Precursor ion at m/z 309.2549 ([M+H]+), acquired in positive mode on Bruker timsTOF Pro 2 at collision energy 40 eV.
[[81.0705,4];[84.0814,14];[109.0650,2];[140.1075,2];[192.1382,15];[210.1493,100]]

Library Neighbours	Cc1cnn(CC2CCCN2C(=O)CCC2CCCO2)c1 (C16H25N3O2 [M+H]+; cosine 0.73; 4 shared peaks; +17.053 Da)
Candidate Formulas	C18H32N2O2 (+4.0 ppm), C13H30F2N6 (-7.7 ppm), C23H32 (-9.0 ppm); 7 CHNOPSFCl formulas within 10 ppm
Formula	C18H32N2O2
Precursor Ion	C18H33N2O2+
Fragments	210.1493 C12H20NO2+; 192.1382 C12H18NO+; 84.0814 C5H10N+; 81.0705 C6H9+
Smiles	O=C(C1CCC(O)CC1)N1CCCC1CN1CCCCCC1
Name	4-{2-[(azepan-1-yl)methyl]pyrrolidine-1-carbonyl}cyclohexan-1-ol
